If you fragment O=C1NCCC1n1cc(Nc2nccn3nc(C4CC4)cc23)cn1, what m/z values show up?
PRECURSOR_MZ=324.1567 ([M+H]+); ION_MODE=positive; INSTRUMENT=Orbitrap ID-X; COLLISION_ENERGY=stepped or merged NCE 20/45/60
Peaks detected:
Dominant [>30%] | 324.157
Intermediate [5-30%] | 267.135, 241.120, 226.109, 224.093, 214.109, 187.098, 176.082
